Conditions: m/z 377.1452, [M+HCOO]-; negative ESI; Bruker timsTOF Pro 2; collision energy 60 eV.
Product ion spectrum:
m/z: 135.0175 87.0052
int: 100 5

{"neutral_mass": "332.1460", "candidate_formulas": "C14H19F3N4O2 (+3.0 ppm), C10H26FN4O3PS (+6.8 ppm), C13H21FN4O5 (-7.8 ppm); 50 CHNOPSFCl formulas within 10 ppm", "formula": "C14H19F3N4O2", "smiles": "O=C(NC1CCOC1)N1CCC(n2ccc(C(F)(F)F)n2)CC1"}
